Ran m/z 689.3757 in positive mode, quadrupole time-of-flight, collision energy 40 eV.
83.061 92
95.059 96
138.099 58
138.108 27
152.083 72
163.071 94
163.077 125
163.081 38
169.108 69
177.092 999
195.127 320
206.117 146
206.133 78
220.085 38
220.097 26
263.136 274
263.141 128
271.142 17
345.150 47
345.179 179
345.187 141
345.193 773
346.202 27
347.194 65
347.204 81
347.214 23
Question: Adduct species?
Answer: [2M+H]+
Question: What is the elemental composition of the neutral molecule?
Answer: C18H24N4O3
Question: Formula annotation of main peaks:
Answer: 345.193 C18H25N4O3+, 206.117 C12H16NO2+, 177.092 C11H13O2+
Question: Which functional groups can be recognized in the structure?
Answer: urea; benzene ring; pyrazole
Question: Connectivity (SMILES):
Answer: CC(NC(=O)N(C)Cc1cnn(C)c1)c1ccc2c(c1)OCCCO2
